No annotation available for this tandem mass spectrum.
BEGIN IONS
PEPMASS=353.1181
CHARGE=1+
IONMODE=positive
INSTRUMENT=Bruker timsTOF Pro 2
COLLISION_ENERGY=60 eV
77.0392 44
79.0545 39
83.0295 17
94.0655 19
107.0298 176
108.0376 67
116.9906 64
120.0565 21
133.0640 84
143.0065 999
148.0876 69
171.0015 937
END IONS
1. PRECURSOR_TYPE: [M+H]+
2. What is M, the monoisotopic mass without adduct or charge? 352.1102
3. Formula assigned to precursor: C16H19ClFN4O2+
4. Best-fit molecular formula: C16H18ClFN4O2
5. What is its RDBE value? 9
6. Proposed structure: Cc1cc(C(=O)NCC2CC(c3nnc[nH]3)CC2O)c(Cl)cc1F
